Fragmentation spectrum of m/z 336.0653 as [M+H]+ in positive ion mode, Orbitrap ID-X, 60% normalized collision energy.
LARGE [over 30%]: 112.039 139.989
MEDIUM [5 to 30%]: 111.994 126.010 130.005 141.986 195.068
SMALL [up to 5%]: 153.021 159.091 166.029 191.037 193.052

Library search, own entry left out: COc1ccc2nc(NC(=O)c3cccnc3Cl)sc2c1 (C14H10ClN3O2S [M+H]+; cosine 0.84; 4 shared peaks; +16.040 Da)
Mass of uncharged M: 335.0592
Which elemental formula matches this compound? C16H15Cl2N3O
Main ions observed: 195.068 C10H12ClN2+, 193.052 C10H10ClN2+, 191.037 C10H8ClN2+, 159.091 C10H11N2+, 153.021 C7H6ClN2+, 139.989 C6H3ClNO+, 126.010 C6H5ClN+, 111.994 C5H3ClN+
Which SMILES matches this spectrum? O=C(Nc1cccc(Cl)c1N1CCCC1)c1cccnc1Cl
Title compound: 2-chloro-N-[3-chloro-2-(1-pyrrolidinyl)phenyl]nicotinamide
